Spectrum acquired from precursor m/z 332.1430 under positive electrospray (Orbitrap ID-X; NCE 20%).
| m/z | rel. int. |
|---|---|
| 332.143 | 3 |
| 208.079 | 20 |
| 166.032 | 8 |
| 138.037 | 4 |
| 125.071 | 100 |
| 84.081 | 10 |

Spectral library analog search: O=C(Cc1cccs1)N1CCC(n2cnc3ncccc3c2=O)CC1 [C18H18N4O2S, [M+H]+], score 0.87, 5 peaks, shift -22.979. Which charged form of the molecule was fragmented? [M+H]+. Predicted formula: C17H21N3O2S. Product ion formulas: 208.079 C11H14NOS+, 166.032 C8H8NOS+, 138.037 C7H8NS+, 125.071 C6H9N2O+, 84.081 C5H10N+. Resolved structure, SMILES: Cc1cc(OC2CCN(C(=O)Cc3ccsc3)CC2)nc(C)n1.
